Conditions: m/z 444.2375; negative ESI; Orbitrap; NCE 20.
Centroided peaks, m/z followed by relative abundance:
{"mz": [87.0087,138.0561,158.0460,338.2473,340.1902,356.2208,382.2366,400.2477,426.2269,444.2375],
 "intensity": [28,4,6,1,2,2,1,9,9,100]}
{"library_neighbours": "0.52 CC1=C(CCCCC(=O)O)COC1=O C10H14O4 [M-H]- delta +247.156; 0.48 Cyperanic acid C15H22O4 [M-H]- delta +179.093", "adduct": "[M-H]-", "neutral_mass": "445.2464", "formula": "C25H35NO6", "fragments": "426.2269 C25H32NO5-; 400.2477 C24H34NO4-; 87.0087 C3H3O3-", "neutral_losses": "H2O (water) to 426.2269; CO2 (carbon dioxide) to 400.2477", "class": "Prenol lipids / Sesquiterpenoids", "smiles": "CC=C(C)C1C=CC2CC(C)CC(C)C2C1C(O)=C1C(=O)NC(CC(C)(O)C(=O)O)C1=O"}
